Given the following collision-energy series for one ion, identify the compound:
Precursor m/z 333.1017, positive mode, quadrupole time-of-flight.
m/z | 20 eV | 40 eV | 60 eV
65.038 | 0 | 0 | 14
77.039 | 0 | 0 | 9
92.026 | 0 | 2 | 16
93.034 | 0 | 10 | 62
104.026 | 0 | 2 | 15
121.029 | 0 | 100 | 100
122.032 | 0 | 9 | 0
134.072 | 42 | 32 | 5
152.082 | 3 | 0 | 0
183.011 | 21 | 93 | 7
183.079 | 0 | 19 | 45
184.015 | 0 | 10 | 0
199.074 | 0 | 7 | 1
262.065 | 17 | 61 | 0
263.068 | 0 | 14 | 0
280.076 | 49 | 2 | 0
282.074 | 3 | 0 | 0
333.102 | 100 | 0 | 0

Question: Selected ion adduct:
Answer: [M+H]+
Question: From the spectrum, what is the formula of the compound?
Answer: C15H16N4O3S
Question: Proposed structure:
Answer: Cc1cc(NC(=O)c2ccc(S(C)(=O)=O)cc2)n(CCC#N)n1
